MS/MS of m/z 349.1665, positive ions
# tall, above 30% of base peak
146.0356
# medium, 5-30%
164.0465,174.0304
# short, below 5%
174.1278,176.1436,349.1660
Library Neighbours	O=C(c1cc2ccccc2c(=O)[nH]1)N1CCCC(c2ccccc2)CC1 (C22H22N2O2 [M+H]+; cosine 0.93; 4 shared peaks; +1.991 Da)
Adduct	[M+H]+
Formula	C20H20N4O2
Smiles	O=C(c1cc2c(=O)[nH]cnc2cn1)N1CCC(Cc2ccccc2)CC1
Name	6-(4-benzylpiperidine-1-carbonyl)-3H,4H-pyrido[3,4-d]pyrimidin-4-one
Instrument	Bruker timsTOF Pro 2
Collision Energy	40 eV
Ccs	188.0
